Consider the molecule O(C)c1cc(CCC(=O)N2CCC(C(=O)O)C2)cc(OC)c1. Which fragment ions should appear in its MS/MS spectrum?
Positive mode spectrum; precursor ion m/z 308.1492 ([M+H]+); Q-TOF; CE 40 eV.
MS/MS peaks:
151.076 100, 165.092 51, 98.061 19, 116.071 15, 105.071 11
135.082 9, 150.068 7, 121.065 5, 193.087 5, 91.055 5
77.040 4, 103.055 3, 120.058 3
